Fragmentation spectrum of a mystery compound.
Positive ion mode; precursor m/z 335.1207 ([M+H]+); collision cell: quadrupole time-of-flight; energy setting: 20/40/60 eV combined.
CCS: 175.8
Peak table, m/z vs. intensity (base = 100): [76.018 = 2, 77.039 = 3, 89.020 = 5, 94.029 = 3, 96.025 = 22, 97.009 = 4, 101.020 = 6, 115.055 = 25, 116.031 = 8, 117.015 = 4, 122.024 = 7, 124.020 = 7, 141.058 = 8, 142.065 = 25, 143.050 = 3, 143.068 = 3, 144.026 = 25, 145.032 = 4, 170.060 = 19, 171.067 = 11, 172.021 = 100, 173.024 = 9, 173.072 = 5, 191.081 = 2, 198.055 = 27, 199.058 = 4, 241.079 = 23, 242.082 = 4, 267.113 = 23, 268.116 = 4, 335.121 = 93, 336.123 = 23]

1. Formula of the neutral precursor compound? C17H16F2N2O3
2. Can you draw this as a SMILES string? O=C(c1ccnc(OC(F)F)c1)N1CCC(Oc2ccccc2)C1
